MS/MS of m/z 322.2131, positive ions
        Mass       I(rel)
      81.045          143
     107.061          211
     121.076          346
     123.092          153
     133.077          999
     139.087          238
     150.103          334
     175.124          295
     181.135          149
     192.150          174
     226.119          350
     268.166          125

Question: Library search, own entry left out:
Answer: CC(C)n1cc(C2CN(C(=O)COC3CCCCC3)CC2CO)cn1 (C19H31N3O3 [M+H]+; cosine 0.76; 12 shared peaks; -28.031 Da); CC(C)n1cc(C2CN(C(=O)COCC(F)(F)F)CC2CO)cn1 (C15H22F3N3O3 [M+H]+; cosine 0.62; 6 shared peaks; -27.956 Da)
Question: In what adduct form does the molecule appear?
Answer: [M+H]+
Question: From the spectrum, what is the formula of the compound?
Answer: C17H27N3O3
Question: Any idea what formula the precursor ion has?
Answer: C17H28N3O3+
Question: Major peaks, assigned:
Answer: 226.119 C10H16N3O3+; 192.150 C11H18N3+; 175.124 C11H15N2+; 150.103 C8H12N3+; 139.087 C7H11N2O+; 133.077 C8H9N2+; 121.076 C7H9N2+; 107.061 C6H7N2+
Question: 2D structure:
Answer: CC(C)n1cc(C2CN(C(=O)COCC3CC3)CC2CO)cn1
Question: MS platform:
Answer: Bruker timsTOF Pro 2
Question: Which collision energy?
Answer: 40 eV
Question: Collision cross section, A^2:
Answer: 185.9
